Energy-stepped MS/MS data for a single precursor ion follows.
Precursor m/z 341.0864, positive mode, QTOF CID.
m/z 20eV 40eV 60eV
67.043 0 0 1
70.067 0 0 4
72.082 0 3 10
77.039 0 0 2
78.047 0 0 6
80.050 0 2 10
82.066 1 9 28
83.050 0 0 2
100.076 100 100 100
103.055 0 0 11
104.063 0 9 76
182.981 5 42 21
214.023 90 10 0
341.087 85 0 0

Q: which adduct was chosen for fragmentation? [M+H]+. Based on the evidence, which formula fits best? C15H21BrN2O2. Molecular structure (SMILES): N1CCOC(C)C1C(=O)N(C)CCc1ccc(Br)cc1.
